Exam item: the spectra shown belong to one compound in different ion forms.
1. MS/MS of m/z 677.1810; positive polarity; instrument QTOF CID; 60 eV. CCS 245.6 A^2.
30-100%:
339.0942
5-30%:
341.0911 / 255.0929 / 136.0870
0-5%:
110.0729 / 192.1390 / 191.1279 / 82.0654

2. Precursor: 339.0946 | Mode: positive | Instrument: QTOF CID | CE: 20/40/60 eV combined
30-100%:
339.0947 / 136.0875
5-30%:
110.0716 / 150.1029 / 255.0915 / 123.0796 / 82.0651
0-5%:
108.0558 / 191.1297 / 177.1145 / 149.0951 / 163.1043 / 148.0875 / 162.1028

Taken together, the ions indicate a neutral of 338.0869 from 677.1810 as [2M+H]+, 338.0873 from 339.0946 as [M+H]+.
- Which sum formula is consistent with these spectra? C14H18N4O2S2
- Top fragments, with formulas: from the [M+H]+ precursor, 255.0915 C10H15N4O2S+, 150.1029 C8H12N3+, 136.0875 C7H10N3+, 110.0716 C5H8N3+, 82.0651 C5H8N+
- Give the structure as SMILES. O=S(=O)(c1cccs1)N1CCC(c2nnc3n2CCC3)CC1
- Identify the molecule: 4-{5H,6H,7H-pyrrolo[2,1-c][1,2,4]triazol-3-yl}-1-(thiophene-2-sulfonyl)piperidine
